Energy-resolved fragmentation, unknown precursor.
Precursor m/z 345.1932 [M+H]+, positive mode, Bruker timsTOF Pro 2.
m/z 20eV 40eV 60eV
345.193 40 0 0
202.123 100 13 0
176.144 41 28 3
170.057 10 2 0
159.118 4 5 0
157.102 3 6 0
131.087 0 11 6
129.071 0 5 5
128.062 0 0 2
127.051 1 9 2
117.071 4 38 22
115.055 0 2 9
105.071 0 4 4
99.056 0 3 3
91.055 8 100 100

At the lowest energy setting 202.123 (C13H16NO+) is the base peak; at the highest, 91.055 (C7H7+) is.
1. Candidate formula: C18H24N4O3
2. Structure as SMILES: N(CCN1C(=O)CNC1=O)C(=O)N1CCC(Cc2ccccc2)CC1
